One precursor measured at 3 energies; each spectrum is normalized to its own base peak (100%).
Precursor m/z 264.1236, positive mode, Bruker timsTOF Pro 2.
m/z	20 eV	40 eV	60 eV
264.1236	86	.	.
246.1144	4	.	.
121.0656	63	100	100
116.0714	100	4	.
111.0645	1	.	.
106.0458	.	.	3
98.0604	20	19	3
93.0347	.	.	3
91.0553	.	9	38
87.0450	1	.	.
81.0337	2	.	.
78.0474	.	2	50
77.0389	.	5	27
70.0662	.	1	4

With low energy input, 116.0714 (C5H10NO2+) is the prominent product ion; with high energy input, 121.0656 (C8H9O+) is.
{"adduct": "[M+H]+", "fragments": "121.0656 C8H9O+, 116.0714 C5H10NO2+, 98.0604 C5H8NO+, 91.0553 C7H7+, 78.0474 C6H6+, 77.0389 C6H5+", "formula": "C14H17NO4", "smiles": "COc1ccc(CC(=O)N2CCC(C(=O)O)C2)cc1", "name": "1-[2-(4-methoxyphenyl)acetyl]pyrrolidine-3-carboxylic acid"}
